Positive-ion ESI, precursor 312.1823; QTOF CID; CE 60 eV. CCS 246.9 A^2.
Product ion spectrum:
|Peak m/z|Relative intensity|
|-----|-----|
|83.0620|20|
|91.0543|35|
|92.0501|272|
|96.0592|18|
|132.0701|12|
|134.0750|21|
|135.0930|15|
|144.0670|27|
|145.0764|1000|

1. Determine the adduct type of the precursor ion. [M+H]+
2. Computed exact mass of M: 311.1746
3. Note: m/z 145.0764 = C9H9N2+
4. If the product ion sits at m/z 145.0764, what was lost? C8H13N3O
5. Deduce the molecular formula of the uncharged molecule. C17H21N5O
6. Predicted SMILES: Cc1ccn2c(CNC3CCOC3c3nccn3C)cnc2c1
7. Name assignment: (2S,3S)-2-(1-methyl-1H-imidazol-2-yl)-N-({7-methylimidazo[1,2-a]pyridin-3-yl}methyl)oxolan-3-amine
